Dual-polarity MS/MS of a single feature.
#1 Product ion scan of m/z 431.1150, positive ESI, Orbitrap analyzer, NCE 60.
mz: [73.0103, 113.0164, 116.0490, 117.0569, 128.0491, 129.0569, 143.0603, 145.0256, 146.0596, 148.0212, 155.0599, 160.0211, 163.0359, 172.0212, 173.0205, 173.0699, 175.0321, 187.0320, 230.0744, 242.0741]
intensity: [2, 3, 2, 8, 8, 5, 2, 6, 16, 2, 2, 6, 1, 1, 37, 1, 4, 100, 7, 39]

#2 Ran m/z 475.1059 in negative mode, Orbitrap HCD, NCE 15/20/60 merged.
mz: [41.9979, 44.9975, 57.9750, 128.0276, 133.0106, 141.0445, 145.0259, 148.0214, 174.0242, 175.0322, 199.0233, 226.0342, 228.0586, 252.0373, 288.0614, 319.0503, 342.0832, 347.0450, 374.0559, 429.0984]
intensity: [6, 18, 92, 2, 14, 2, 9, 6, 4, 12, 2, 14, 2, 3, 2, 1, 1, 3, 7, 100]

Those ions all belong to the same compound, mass 430.1077 from 431.1150 as [M+H]+, 430.1077 from 475.1059 as [M+HCOO]-.
{"formula": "C21H17F3N4OS", "fragments": "from the [M+H]+ precursor, 242.0741 C13H12N3S+; 230.0744 C12H12N3S+; 173.0205 C8H4F3O+; 145.0256 C7H4F3+", "name": "N-({2-ETHYL-6-PHENYLIMIDAZO[2,1-B][1,3,4]THIADIAZOL-5-YL}METHYL)-4-(TRIFLUOROMETHYL)BENZAMIDE", "smiles": "CCc1nn2c(CNC(=O)c3ccc(C(F)(F)F)cc3)c(-c3ccccc3)nc2s1"}
